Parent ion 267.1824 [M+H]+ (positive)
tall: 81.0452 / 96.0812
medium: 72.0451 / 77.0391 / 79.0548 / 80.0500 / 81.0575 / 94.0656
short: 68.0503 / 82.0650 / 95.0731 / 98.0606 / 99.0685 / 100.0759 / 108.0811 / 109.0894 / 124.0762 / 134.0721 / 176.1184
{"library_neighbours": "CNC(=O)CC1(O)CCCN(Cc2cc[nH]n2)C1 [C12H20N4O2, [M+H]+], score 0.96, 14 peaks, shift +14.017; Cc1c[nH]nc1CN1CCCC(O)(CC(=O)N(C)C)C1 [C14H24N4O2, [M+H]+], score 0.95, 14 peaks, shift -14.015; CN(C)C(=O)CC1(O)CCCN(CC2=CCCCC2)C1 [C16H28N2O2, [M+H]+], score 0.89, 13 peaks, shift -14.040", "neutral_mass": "266.1743", "formula": "C13H22N4O2", "fragments": "96.0812 C6H10N+, 94.0656 C6H8N+, 81.0575 C5H7N+, 81.0452 C4H5N2+, 80.0500 C5H6N+", "groups": "amide; alcohol; tertiary amine; piperidine; pyrazole", "smiles": "CN(C)C(=O)CC1(O)CCCN(Cc2cc[nH]n2)C1", "instrument": "Bruker timsTOF Pro 2", "collision_energy": "60 eV", "ccs": "161.9"}
